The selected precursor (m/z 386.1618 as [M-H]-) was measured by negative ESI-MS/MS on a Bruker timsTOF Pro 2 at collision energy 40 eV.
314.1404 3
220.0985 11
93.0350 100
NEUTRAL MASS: 387.1682
CANDIDATE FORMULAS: C13H23FN9O2P (-1.4 ppm), C21H25NO6 (+2.3 ppm), C16H26ClN5O4 (+4.5 ppm), C9H22F5N7O4 (+9.6 ppm); 80 CHNOPSFCl formulas within 10 ppm
FORMULA: C21H25NO6
RDBE: 10
SMILES: C1CC(N(CCC(=O)O)C(=O)c2cc(COc3ccccc3)c(C)o2)CCO1
